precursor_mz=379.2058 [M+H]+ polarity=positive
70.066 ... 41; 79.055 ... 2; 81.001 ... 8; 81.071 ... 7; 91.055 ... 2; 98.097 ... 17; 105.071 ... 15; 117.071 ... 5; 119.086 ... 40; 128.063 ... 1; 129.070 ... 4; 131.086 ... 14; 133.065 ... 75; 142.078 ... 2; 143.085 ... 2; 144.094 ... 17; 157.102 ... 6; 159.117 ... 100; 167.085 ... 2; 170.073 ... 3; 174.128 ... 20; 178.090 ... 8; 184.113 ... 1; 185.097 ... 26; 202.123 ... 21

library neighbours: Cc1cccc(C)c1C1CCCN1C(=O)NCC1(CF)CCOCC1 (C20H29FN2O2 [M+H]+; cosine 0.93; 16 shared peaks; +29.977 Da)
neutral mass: 378.1977
formula: C20H30N2O3S
smiles: Cc1cccc(C)c1C1CCCN1C(=O)NCC1(S(C)(=O)=O)CCCC1
instrument: Bruker timsTOF Pro 2
collision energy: 40 eV
ccs: 182.0
